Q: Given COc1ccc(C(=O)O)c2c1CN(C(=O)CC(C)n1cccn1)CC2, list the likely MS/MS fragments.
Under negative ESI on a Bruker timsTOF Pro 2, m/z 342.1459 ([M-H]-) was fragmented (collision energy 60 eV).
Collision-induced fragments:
peak_list = [(67.0308, 100, "C3H3N2-"), (130.0417, 17, "C7H4N3-"), (131.0377, 45, "C8H5NO-"), (131.0505, 20, "C9H7O-"), (135.0564, 29, "C7H7N2O-"), (144.0449, 18, "C9H6NO-"), (146.0605, 79, "C9H8NO-"), (174.0559, 55, "C10H8NO2-")]
Collision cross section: 188.5
